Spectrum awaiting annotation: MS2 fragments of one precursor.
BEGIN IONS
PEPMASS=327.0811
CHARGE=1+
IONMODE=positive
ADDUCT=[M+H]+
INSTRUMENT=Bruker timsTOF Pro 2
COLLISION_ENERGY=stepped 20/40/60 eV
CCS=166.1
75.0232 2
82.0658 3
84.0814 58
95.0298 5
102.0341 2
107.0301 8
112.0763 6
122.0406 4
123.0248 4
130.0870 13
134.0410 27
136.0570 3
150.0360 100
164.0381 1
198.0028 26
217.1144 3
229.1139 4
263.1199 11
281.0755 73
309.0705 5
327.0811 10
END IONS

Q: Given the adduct [M+H]+, what is the neutral mass? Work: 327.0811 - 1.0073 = 326.0738 Da.
Candidates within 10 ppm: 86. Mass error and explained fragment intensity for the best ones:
C14H15FN2O4S +0.5 ppm, 100%
C13H13F2N4O2P -1.8 ppm, 96%
C8H16FN6O3PS +3.7 ppm, 99%
Fragment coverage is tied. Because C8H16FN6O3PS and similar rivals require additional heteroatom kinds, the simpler C14H15FN2O4S is chosen (+0.5 ppm; RDBE 8).
Fragment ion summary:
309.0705 C14H14FN2O3S+, loss of water (H2O)
281.0755 C13H14FN2O2S+, loss of formic acid (or H2O + CO) (CH2O2)
198.0028 C8H5FNO2S+, loss of C6H11NO2
136.0570 C8H7FN+, loss of C6H9NO4S
134.0410 C8H5FN+, loss of C6H11NO4S
130.0870 C6H12NO2+, loss of C8H4FNO2S
112.0763 C6H10NO+, loss of C8H6FNO3S
84.0814 C5H10N+, loss of C9H6FNO4S
82.0658 C5H8N+, loss of C9H8FNO4S
Interpreted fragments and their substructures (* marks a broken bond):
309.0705 *C(=O)C1(C)CCN(S(=O)(=O)c2c[nH]c3cccc(F)c23)C1
281.0755 *C1(C)CCN(S(=O)(=O)c2c[nH]c3cccc(F)c23)C1
198.0028 *S(=O)(=O)c1c[nH]c2cccc(F)c12
136.0570 *c1c[nH]c2cccc(F)c12
These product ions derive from CC1(C(=O)O)CCN(S(=O)(=O)c2c[nH]c3cccc(F)c23)C1, molecular formula C14H15FN2O4S.
Stereoisomers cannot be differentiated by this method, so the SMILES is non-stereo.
